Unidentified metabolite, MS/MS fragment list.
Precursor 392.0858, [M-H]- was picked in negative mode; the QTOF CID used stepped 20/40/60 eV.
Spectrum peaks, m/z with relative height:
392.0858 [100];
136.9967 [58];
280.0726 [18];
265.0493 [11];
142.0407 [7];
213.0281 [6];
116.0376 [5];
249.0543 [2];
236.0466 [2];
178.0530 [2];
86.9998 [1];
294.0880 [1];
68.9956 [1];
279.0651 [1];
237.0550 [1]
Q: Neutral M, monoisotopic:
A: 393.0936
Q: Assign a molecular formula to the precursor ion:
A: C18H13F3N3O4-
Q: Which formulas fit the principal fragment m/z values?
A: 280.0726 C15H10N3O3-, 142.0407 C8H4N3-, 136.9967 C3F3N2O-
Q: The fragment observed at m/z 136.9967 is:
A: C3F3N2O-
Q: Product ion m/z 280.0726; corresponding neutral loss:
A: C3H3F3O
Q: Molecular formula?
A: C18H14F3N3O4
Q: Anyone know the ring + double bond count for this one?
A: 12
Q: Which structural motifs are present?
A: amide; methoxy; benzene ring; trifluoromethyl
Q: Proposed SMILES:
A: COc1cc(NC(=O)c2ccc(-c3noc(C(F)(F)F)n3)cc2)cc(OC)c1
Q: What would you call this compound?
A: N-(3,5-dimethoxyphenyl)-4-[5-(trifluoromethyl)-1,2,4-oxadiazol-3-yl]benzamide
